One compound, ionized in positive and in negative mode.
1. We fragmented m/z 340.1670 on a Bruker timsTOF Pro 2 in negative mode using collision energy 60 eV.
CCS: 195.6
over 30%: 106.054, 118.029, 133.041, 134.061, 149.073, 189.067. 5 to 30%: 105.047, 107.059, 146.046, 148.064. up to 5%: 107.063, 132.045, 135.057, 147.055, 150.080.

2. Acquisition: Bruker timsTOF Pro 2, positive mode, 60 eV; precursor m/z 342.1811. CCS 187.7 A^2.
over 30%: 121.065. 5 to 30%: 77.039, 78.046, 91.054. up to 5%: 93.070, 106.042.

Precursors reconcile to 341.1743 from 340.1670 as [M-H]-; 341.1738 from 342.1811 as [M+H]+.
- Formula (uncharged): C19H23N3O3
- Write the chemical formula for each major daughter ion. from the [M+H]+ precursor, 121.065 C8H9O+; 91.054 C7H7+; 78.046 C6H6+; 77.039 C6H5+
- Structure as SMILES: c1(NC(C)=O)ccc(NC(=O)CN(C)Cc2ccc(OC)cc2)cc1
